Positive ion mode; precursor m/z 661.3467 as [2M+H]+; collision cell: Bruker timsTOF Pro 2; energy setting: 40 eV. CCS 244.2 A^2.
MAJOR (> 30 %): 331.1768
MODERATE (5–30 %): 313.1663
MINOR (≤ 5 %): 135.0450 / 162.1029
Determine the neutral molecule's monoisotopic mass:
330.1692
Neutral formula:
C17H22N4O3
For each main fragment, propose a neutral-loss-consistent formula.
331.1768 C17H23N4O3+, 313.1663 C17H21N4O2+, 162.1029 C9H12N3+
Assigned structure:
COc1cccc(C(=O)NCC2CC(c3nncn3C)CC2O)c1
Name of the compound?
N-{[(1R,2R,4S)-2-hydroxy-4-(4-methyl-4H-1,2,4-triazol-3-yl)cyclopentyl]methyl}-3-methoxybenzamide
